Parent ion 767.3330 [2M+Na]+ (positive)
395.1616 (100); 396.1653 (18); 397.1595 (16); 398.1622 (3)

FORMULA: C20H25ClN4O
PRECURSOR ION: C40H50Cl2N8NaO2+
INSTRUMENT: Bruker timsTOF Pro 2
COLLISION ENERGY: stepped 20/40/60 eV
CCS: 268.8
